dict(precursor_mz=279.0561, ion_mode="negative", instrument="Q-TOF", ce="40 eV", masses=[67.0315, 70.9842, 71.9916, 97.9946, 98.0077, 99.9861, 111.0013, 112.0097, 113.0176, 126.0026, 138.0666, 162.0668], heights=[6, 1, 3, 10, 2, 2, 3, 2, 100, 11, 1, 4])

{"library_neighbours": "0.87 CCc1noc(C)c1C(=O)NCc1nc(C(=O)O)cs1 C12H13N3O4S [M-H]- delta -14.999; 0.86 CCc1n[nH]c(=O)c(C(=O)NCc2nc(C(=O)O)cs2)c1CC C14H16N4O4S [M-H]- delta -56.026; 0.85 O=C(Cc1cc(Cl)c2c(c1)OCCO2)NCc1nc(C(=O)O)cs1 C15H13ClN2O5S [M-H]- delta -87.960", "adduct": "[M-H]-", "neutral_mass": "280.0630", "formula": "C11H12N4O3S", "groups": "carboxylic acid; amide; pyrazole; thiazole", "smiles": "c1sc(CNC(=O)C(C)n2cccn2)nc1C(=O)O"}
